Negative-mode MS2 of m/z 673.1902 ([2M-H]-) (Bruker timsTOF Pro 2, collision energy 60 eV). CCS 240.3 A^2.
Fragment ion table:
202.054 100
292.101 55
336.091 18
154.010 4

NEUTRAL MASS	337.0984
FORMULA	C16H19NO5S
FRAGMENTS	336.091 C16H18NO5S-; 292.101 C15H18NO3S-; 202.054 C8H12NO3S-; 154.010 C7H6O2S-
SMILES	O=C(O)c1cc(S(=O)(=O)N2CC3C4CCC(O4)C3C2)ccc1C
